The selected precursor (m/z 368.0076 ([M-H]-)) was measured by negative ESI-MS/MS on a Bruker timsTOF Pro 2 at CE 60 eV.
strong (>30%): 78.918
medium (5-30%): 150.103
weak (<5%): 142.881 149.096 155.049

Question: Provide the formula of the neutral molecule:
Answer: C14H16BrN3O2S
Question: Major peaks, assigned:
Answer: 150.103 C8H12N3-; 78.918 Br-
Question: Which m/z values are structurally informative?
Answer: 78.918 = bromide
Question: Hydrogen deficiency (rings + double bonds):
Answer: 8
Question: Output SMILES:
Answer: O=S(=O)(Nc1cc(C2CCCC2)[nH]n1)c1ccccc1Br
